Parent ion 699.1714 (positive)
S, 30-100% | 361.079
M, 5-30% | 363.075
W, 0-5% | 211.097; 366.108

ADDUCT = [2M+Na]+
FORMULA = C16H16F2N2O2S
INSTRUMENT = Bruker timsTOF Pro 2
COLLISION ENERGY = 60 eV
CCS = 251.8
